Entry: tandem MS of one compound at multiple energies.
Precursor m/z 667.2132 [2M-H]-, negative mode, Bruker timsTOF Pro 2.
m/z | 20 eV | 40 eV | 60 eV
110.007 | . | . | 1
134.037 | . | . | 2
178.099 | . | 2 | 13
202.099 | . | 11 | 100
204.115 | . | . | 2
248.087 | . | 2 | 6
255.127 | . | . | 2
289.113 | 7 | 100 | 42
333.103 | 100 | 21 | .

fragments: 333.103 C15H17N4O3S-; 289.113 C14H17N4OS-; 178.099 C9H12N3O-
formula: C15H18N4O3S
smiles: O=C(O)c1csc(CCNC(=O)c2ccnn2C2CCCC2)n1
